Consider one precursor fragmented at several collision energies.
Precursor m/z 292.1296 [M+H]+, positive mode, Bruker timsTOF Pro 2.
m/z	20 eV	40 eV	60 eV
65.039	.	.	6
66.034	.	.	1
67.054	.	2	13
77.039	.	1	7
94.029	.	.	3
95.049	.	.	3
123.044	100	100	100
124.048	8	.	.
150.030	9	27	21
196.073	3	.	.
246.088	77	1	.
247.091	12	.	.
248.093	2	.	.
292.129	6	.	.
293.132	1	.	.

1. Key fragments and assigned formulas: 246.088 C12H12N3O3+; 150.030 C6H4N3O2+; 123.044 C7H7O2+; 67.054 C5H7+
2. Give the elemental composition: C14H17N3O4
3. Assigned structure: CCOC(=O)c1cn(C)nc1NC(=O)c1oc(C)cc1C
